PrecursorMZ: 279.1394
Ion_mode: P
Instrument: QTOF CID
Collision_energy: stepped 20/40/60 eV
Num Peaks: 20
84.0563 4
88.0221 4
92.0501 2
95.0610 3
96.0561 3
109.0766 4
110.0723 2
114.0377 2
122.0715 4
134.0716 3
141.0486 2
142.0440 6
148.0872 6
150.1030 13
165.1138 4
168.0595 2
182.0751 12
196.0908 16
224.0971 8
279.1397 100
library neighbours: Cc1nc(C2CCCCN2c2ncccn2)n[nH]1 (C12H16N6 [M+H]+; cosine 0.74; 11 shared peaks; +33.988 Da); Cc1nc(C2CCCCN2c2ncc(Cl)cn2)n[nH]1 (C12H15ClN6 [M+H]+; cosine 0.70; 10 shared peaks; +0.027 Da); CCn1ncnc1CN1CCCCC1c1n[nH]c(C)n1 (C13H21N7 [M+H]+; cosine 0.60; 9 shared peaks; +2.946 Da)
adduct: [M+H]+
candidate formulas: C12H18N6S (+2.7 ppm), C14H19ClN4 (+8.3 ppm), C9H22N6S2 (-9.4 ppm), C14H18F4O (+9.9 ppm); 20 CHNOPSFCl formulas within 10 ppm
formula: C12H18N6S
precursor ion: C12H19N6S+
fragments: 196.0908 C9H14N3S+, 182.0751 C8H12N3S+, 150.1030 C8H12N3+, 148.0872 C8H10N3+, 142.0440 C5H8N3S+
smiles: CCc1nsc(N2CCCCC2c2n[nH]c(C)n2)n1
name: 1-(3-ethyl-1,2,4-thiadiazol-5-yl)-2-(5-methyl-1H-1,2,4-triazol-3-yl)piperidine
